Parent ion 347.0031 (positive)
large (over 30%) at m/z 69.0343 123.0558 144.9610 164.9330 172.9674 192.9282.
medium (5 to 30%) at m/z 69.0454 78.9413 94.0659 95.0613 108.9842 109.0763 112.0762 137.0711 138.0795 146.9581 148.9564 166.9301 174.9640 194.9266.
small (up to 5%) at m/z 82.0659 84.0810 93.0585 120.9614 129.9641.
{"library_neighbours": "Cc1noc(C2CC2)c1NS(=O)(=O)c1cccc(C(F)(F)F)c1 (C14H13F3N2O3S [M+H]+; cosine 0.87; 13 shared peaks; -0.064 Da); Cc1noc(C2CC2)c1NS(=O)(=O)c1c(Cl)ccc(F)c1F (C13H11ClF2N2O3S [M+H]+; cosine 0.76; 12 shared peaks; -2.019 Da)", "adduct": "[M+H]+", "neutral_mass": "345.9946", "candidate_formulas": "C10H13Cl2FN2O4S (+0.3 ppm), C18H9Cl2FO2 (-1.6 ppm), C11H8ClF5N2OS (-2.3 ppm), C13H12Cl2N2O3S (+3.6 ppm), C8H10F3N4O2PS2 (+6.7 ppm); 138 CHNOPSFCl formulas within 10 ppm", "formula": "C13H12Cl2N2O3S", "smiles": "Cc1noc(C2CC2)c1NS(=O)(=O)c1cccc(Cl)c1Cl", "instrument": "Bruker timsTOF Pro 2", "collision_energy": "40 eV"}
